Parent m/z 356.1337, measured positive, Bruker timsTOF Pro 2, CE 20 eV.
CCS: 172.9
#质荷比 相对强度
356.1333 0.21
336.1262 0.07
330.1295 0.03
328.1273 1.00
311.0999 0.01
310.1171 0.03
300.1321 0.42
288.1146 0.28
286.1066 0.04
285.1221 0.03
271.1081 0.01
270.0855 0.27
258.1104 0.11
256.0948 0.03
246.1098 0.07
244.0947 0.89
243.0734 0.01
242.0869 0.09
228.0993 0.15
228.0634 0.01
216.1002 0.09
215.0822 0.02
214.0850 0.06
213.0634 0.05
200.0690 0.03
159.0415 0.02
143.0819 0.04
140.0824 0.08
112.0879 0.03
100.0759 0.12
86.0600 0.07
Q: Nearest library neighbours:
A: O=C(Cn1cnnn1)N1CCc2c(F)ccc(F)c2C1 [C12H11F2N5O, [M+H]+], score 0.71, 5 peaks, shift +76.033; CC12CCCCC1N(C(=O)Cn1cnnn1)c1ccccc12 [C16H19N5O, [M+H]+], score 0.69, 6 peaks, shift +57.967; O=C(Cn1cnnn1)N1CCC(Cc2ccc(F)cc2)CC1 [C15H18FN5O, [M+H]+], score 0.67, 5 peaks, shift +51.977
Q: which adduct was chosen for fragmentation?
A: [M+H]+
Q: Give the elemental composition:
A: C15H16F3N5O2
Q: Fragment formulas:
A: 244.0947 C12H13F3NO+; 228.0993 C12H13F3N+; 100.0759 C5H10NO+
Q: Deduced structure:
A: CC1COC(c2cccc(C(F)(F)F)c2)CN1C(=O)Cn1cnnn1
